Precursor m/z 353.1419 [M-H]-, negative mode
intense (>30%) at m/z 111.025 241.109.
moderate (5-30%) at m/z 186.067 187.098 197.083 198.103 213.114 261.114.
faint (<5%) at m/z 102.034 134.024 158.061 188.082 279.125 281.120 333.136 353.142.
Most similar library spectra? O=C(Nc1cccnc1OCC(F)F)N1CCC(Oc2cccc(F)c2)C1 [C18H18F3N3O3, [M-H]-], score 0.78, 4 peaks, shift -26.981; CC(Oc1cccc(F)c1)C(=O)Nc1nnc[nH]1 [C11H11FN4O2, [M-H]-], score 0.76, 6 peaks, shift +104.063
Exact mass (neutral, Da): 354.1492
Molecular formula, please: C19H19FN4O2
Annotate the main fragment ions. 261.114 C16H13N4-; 241.109 C13H13N4O-; 213.114 C12H13N4-; 187.098 C10H11N4-; 111.025 C6H4FO-
Structure, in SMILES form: CCc1nc(-c2ccccc2NC(=O)C(C)Oc2ccccc2F)n[nH]1
Instrument: Orbitrap ID-X
CE: NCE 30
